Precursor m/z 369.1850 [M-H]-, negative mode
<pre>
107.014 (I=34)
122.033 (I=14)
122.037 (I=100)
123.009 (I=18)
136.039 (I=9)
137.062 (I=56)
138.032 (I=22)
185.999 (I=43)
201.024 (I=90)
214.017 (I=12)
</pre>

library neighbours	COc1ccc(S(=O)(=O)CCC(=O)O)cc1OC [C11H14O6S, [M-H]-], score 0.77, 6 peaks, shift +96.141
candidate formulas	C18H30N2O4S (-1.0 ppm), C12H31N6O3PS (+1.8 ppm), C15H29ClF2N4O2 (-6.6 ppm); 59 CHNOPSFCl formulas within 10 ppm
formula	C18H30N2O4S
precursor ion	C18H29N2O4S-
fragments	201.024 C8H9O4S-, 137.062 C8H9O2-, 122.037 C7H6O2-
groups	methoxy, tertiary amine, sulfonamide, benzene ring
smiles	COc1ccc(S(=O)(=O)NCC2(N(C)C)CCCC(C)C2)cc1OC
instrument	Bruker timsTOF Pro 2
collision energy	60 eV
ccs	194.9
